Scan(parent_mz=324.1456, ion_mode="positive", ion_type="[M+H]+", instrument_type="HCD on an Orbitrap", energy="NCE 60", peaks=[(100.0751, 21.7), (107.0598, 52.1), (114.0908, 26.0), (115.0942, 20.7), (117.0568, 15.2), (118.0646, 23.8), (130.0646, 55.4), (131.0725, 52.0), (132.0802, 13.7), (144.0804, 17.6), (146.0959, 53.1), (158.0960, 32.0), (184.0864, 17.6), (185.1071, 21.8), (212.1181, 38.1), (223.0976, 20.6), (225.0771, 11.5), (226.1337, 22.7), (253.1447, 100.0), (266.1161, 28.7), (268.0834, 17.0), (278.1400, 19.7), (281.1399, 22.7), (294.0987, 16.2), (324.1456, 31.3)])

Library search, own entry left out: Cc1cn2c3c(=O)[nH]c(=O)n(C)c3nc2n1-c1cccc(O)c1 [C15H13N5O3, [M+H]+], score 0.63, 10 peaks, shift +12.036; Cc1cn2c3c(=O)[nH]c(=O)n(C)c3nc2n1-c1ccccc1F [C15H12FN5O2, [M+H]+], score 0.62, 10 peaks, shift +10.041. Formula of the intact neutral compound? C17H17N5O2. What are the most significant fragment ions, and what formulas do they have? 294.0987 C15H12N5O2+, 278.1400 C16H16N5+. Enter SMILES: CCc1ccccc1-n1c(C)cn2c3c(=O)[nH]c(=O)n(C)c3nc12.
